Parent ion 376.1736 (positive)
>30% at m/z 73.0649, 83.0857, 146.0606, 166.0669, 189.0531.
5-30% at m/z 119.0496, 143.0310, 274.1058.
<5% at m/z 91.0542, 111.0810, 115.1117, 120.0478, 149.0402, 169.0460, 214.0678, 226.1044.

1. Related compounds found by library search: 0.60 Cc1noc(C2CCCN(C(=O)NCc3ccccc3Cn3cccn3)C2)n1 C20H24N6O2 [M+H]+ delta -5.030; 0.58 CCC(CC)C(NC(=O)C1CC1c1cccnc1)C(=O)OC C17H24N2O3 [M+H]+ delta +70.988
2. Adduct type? [M+H]+
3. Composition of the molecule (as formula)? C18H24F3NO4
4. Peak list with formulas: 274.1058 C13H15F3NO2+; 189.0531 C9H8F3O+; 119.0496 C8H7O+; 83.0857 C6H11+; 73.0649 C4H9O+
5. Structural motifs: ester; amide; methoxy; benzene ring; trifluoromethyl
6. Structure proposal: COC(=O)C(C)(C)C(C)(C)NC(=O)C(C)Oc1ccccc1C(F)(F)F
7. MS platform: Bruker timsTOF Pro 2
8. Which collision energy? 40 eV
9. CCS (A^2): 178.5
